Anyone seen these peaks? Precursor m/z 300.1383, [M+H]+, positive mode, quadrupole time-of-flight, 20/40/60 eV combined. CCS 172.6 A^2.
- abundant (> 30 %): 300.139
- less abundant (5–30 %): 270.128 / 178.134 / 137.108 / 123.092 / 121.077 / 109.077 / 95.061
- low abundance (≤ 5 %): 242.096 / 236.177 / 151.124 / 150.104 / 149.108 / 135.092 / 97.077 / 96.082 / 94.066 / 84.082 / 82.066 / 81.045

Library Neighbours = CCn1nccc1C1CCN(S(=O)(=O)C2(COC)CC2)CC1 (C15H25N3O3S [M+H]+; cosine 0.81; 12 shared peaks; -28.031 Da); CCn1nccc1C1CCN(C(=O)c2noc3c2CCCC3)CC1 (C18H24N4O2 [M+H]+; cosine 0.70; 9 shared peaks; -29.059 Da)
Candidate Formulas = C11H15F2N7O (+1.4 ppm), C13H21N3O3S (+2.2 ppm), C9H20F2N5O2P (-4.2 ppm), C13H21F4NS (-6.9 ppm); 30 CHNOPSFCl formulas within 10 ppm
Formula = C13H21N3O3S
Fragments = 137.108 C8H13N2+; 123.092 C7H11N2+; 109.077 C6H9N2+
Smiles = CCn1nccc1C1CCN(S(=O)(=O)C2COC2)CC1
Name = 4-(1-ethyl-1H-pyrazol-5-yl)-1-(oxetane-3-sulfonyl)piperidine
